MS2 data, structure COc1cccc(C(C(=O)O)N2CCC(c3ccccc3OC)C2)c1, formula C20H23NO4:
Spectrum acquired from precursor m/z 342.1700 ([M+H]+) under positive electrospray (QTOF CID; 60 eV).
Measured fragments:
mass:
77.039, 79.054, 81.070, 91.055, 94.042, 105.033, 105.058, 105.070, 107.049, 109.066, 117.057, 121.066, 133.054, 137.061, 144.058, 148.076, 176.107
intensity:
0.33, 0.19, 0.06, 0.17, 0.54, 0.03, 0.03, 0.03, 0.10, 1.00, 0.05, 0.17, 0.04, 0.10, 0.03, 0.11, 0.03
